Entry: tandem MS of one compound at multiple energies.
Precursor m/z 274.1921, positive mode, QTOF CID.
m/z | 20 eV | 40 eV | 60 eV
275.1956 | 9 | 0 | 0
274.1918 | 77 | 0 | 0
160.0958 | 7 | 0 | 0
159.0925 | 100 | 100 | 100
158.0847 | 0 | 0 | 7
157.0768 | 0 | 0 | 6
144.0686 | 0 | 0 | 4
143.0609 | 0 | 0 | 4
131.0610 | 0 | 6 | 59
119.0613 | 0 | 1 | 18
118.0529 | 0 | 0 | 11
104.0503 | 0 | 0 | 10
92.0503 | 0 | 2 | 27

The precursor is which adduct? [M+H]+. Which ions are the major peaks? 159.0925 C10H11N2+, 131.0610 C8H7N2+, 119.0613 C7H7N2+, 118.0529 C7H6N2+, 92.0503 C6H6N+. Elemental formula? C16H23N3O. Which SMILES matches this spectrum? CC1CN(CCCc2nc3ccccc3[nH]2)CC(C)O1.
